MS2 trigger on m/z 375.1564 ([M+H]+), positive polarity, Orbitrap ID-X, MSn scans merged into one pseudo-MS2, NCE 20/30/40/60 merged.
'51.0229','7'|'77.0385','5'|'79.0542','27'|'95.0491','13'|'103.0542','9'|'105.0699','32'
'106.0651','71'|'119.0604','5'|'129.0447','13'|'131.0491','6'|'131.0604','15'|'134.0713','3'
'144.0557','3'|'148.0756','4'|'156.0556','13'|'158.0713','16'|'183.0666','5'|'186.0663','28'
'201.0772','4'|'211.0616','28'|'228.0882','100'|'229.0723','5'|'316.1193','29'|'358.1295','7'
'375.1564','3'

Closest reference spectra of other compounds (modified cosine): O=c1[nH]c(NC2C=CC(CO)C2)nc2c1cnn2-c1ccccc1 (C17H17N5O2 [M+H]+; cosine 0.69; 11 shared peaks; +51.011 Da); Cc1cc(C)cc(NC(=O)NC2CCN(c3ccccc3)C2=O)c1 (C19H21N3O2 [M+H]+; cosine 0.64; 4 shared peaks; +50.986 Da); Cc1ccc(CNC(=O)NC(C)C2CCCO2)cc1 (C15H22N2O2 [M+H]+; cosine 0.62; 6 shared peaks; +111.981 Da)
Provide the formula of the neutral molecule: C20H18N6O2
What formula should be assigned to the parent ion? C20H19N6O2+
Major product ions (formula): 358.1295 C20H16N5O2+, 316.1193 C18H14N5O+, 228.0882 C11H10N5O+, 211.0616 C11H7N4O+, 106.0651 C7H8N+, 105.0699 C8H9+, 103.0542 C8H7+, 79.0542 C6H7+
What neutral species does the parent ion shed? H3N (ammonia) to 358.1295
Write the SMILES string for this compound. NC(=O)CC(Nc1nc2c(cnn2-c2ccccc2)c(=O)[nH]1)c1ccccc1
